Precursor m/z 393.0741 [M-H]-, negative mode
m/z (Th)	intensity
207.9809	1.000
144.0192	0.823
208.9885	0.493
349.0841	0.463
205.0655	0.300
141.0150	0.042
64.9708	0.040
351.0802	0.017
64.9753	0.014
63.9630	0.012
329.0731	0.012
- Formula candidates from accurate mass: C15H17F3N2O5S (+0.9 ppm), C14H15FN8OS2 (+4.9 ppm), C24H11F5 (+8.3 ppm), C18H14N6O3S (-8.7 ppm), C10H15ClF4N6O4 (+8.7 ppm); 213 CHNOPSFCl formulas within 10 ppm
- Formula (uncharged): C15H17F3N2O5S
- formula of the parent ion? C15H16F3N2O5S-
- What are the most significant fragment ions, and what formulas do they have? 349.0841 C14H16F3N2O3S-, 208.9885 C7H4F3O2S-, 207.9809 C7H3F3O2S-, 205.0655 C7H13N2O3S-, 144.0192 C7H3F3-
- functional_groups: carboxylic acid; lactam; sulfonamide; benzene ring; piperazine; trifluoromethyl
- Annotation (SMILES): CC(C)N1CCN(S(=O)(=O)c2ccc(C(=O)O)c(C(F)(F)F)c2)CC1=O
- Instrument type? Bruker timsTOF Pro 2
- Collision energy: 40 eV
- Collision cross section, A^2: 180.2
